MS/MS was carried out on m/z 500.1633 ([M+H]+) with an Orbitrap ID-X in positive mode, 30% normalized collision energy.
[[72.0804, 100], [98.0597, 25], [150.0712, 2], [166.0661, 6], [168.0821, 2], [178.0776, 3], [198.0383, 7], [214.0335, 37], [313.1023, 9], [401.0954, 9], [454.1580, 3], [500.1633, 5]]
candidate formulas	C16H25F4N9OS2 (+0.1 ppm), C23H23ClF5N5 (-0.4 ppm), C23H25F4N3O3S (+1.5 ppm), C29H21N7S (-3.8 ppm), C19H26ClN7O7 (-4.4 ppm); 195 CHNOPSFCl formulas within 5 ppm
formula	C23H25F4N3O3S
fragments	214.0335 C9H9FNO2S+; 98.0597 C5H8NO+; 72.0804 C4H10N+
class	Amino acids, peptides, and analogues
groups	amide, secondary amine, sulfonamide, benzene ring, pyrrolidine, trifluoromethyl, aryl fluoride
smiles	O=C(C(Cc1cccc(C(F)(F)F)c1)NS(=O)(=O)c1cc(F)c2c(c1)CCNC2)N1CCCC1
name	PFI-2
